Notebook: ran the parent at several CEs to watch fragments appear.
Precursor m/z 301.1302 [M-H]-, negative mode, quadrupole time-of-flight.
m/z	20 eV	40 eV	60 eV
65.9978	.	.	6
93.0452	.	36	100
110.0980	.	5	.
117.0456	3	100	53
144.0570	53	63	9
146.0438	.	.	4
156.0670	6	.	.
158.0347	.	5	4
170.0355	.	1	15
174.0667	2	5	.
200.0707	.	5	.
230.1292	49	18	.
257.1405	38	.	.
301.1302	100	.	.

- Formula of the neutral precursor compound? C15H18N4O3
- Molecular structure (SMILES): CCC(C)C(NC(=O)c1cnn(-c2cccnc2)c1)C(=O)O
